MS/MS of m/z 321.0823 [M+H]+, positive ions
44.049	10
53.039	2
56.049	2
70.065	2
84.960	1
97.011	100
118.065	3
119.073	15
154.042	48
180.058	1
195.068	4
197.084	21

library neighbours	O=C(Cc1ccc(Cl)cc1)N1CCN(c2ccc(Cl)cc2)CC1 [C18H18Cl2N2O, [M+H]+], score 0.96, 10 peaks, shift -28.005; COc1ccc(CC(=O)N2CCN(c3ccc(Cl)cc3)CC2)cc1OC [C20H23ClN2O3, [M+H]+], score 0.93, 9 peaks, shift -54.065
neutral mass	320.0750
formula	C16H17ClN2OS
rdbe	9
smiles	O=C(Cc1cccs1)N1CCN(c2cccc(Cl)c2)CC1
instrument	Orbitrap ID-X
collision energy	NCE 60%
